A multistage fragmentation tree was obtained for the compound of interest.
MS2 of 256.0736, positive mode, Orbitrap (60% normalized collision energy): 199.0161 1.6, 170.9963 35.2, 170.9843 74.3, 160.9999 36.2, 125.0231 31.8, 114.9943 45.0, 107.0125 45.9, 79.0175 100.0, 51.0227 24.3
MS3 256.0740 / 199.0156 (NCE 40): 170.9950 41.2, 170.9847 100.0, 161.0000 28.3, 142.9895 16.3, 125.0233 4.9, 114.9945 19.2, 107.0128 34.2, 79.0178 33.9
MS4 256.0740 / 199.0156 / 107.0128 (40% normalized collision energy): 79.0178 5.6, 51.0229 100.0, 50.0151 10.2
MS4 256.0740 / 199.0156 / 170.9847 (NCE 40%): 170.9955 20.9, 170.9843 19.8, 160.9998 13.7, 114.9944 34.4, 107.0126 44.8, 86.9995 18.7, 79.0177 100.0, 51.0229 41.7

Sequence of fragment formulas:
C12H15ClNO3+, minus C3H7N gives C9H8ClO3+, minus C3H5ClO gives C6H3O2+
C12H15ClNO3+, minus C3H7N gives C9H8ClO3+, minus C2H4 gives C7H4ClO3+
1. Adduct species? [M+H]+
2. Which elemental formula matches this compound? C12H14ClNO3
3. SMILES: CCOc1cc(C(=O)NC2CC2)cc(Cl)c1O
